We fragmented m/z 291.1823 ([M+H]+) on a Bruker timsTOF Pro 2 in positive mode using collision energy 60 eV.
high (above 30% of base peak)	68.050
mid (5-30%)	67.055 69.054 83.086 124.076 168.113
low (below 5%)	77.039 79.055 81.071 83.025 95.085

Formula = C15H22N4O2
Groups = aniline nitrogen
Smiles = CCc1onc(C)c1CNc1nnc(CC2CCCC2)o1
